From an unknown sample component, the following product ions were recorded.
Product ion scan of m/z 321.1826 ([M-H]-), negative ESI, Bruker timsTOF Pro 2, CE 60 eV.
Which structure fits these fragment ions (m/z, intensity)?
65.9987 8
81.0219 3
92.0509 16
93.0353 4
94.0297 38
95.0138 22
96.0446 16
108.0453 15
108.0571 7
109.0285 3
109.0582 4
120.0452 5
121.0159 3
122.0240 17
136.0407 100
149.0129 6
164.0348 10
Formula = C17H26N2O4
Smiles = COCCC1CCCCN(C(=O)Cn2c(C)cc(O)cc2=O)C1
